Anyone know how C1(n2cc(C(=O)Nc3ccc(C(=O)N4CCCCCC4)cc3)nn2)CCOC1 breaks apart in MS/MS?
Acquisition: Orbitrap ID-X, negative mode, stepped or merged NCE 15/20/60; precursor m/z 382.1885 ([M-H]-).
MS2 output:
Product m/z	RA
92.050	0.07
217.134	1.00
241.134	0.12
282.126	0.03
354.182	0.22
382.188	0.06
